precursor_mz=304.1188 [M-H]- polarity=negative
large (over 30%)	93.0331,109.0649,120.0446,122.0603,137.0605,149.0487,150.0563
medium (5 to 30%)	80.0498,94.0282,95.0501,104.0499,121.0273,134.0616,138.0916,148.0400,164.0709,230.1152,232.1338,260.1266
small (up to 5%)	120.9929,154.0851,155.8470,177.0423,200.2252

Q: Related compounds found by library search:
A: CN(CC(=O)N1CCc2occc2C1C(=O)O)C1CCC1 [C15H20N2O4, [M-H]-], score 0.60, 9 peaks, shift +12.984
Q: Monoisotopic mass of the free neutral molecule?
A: 305.1263
Q: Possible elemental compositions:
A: C16H19NO5 (-0.8 ppm), C12H15F4N5 (-0.9 ppm), C11H20ClN5O3 (+2.0 ppm), C9H16F5N5O (-4.7 ppm), C8H20FN3O8 (+8.6 ppm); 31 CHNOPSFCl formulas within 10 ppm
Q: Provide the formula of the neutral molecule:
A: C16H19NO5
Q: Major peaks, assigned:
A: 137.0605 C8H9O2-, 120.0446 C7H6NO-, 109.0649 C7H9O-
Q: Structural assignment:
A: O=C(O)C1c2ccoc2CCN1C(=O)C1OCC2CCCC21
Q: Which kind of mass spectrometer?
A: Bruker timsTOF Pro 2
Q: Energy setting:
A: 40 eV
Q: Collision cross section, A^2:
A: 180.8
